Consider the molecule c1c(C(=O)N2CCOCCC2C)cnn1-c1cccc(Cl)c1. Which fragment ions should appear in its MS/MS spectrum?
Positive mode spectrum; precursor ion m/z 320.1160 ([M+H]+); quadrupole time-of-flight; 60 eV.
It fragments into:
Mid-size peaks [5-30%] | 114.035 115.042 149.017 163.007 177.022 178.006
Big peaks [>30%] | 111.000 123.000 138.011 142.054 150.012 205.017
Ion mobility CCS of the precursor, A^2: 178.2
